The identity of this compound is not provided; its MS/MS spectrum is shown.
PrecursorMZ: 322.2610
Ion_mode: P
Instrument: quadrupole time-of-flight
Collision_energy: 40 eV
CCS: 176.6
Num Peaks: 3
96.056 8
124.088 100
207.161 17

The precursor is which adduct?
[M+H]+
Anyone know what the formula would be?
C17H31N5O
Elucidated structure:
CCn1nc(C)c(CN2CCCC2CN2CC(C)OC(C)C2)n1
